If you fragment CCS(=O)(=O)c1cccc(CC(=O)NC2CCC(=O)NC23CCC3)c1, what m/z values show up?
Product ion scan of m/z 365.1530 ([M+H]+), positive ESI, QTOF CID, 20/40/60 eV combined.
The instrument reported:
```text
365.153: 999
138.092: 537
183.048: 130
110.061: 68
155.118: 63
82.066: 55
348.131: 49
347.143: 48
110.097: 44
95.086: 41
155.017: 35
94.066: 35
```
